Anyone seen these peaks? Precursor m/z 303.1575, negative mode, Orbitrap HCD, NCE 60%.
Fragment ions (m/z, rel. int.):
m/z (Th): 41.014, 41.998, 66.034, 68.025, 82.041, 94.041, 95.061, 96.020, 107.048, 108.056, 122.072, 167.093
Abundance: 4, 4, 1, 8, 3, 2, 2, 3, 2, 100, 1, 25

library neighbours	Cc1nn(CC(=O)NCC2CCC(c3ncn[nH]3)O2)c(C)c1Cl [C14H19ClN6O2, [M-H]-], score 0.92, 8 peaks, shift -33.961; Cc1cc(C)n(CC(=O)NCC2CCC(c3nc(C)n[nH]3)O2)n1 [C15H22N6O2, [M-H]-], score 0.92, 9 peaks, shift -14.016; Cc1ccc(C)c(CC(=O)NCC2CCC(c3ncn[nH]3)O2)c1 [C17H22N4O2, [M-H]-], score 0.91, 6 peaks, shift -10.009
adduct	[M-H]-
neutral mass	304.1648
formula	C14H20N6O2
diagnostic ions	41.998 = cyanate
groups	amide; pyrazole
smiles	Cc1cc(C)n(CC(=O)NCC2CCC(c3ncn[nH]3)O2)n1
